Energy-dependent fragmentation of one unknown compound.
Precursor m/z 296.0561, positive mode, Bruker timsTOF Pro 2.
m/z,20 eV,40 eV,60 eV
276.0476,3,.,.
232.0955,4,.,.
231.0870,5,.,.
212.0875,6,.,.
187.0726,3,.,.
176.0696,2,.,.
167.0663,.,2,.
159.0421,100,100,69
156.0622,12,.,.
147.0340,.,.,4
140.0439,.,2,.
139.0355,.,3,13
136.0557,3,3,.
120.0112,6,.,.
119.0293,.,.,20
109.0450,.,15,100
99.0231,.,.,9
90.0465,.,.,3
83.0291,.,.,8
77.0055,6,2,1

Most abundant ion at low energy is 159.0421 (C8H6F3+); at high energy it is 109.0450 (C7H6F+).
Adduct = [M+H]+
Formula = C11H12F3NO3S
Smiles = c1c(CS(=O)(=O)C(C)C(N)=O)cccc1C(F)(F)F
